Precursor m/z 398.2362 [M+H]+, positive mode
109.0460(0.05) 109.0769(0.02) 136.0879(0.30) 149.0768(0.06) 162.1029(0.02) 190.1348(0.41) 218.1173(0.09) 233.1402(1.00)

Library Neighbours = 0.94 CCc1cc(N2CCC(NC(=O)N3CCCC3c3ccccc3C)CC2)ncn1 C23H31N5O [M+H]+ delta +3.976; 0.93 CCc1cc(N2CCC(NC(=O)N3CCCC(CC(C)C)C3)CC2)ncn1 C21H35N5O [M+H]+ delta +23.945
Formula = C22H28FN5O
Precursor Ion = C22H29FN5O+
Fragments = 233.1402 C12H17N4O+, 218.1173 C11H14N4O+, 149.0768 C10H10F+, 109.0460 C7H6F+
Diagnostic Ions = 109.0460 = fluorobenzyl
Groups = urea, benzene ring, piperidine, pyrrolidine, pyrimidine, aryl fluoride
Smiles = CCc1cc(N2CCC(NC(=O)N3CCCC3c3cccc(F)c3)CC2)ncn1
Instrument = Bruker timsTOF Pro 2
Collision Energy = 60 eV
Ccs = 196.4
